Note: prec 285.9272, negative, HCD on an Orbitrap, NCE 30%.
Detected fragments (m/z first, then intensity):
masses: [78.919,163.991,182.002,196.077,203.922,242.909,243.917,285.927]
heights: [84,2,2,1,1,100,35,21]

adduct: [M-H]-
neutral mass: 286.9349
precursor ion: C10H6BrClNO2-
neutral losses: C2H2O (ketene) to 243.917
diagnostic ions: 78.919 = bromide
formula: C10H7BrClNO2
groups: ester; benzene ring; indole; aryl chloride; aryl bromide
smiles: CC(=O)Oc1c[nH]c2ccc(Br)c(Cl)c12
name: 5-Bromo-4-chloro-3-indolyl acetate
